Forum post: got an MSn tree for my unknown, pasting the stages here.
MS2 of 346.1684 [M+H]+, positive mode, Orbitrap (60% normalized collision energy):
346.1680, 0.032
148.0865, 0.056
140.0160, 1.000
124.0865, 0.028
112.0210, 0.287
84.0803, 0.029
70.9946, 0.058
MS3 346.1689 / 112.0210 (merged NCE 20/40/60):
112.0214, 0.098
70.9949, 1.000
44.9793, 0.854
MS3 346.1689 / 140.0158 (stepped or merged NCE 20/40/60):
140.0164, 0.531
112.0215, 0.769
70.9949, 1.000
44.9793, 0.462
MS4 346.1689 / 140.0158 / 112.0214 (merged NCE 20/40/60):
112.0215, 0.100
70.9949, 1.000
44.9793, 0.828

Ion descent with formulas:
C17H24N5OS+, minus C12H18N4O gives C5H6NS+
C17H24N5OS+, minus C11H18N4 gives C6H6NOS+, minus CO gives C5H6NS+
State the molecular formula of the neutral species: C17H23N5OS
Structure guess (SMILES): Cc1cnc(N(C)C2CCCN(C(=O)c3sc(C)nc3C)C2)nc1
